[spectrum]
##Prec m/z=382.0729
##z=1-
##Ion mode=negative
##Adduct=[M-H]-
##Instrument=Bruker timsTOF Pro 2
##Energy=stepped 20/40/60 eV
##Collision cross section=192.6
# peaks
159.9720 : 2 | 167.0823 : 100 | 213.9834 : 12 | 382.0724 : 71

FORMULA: C17H19Cl2N3O3
SMILES: O=C(CCN1C(=O)NC2(CCCCC2)C1=O)Nc1ccc(Cl)cc1Cl
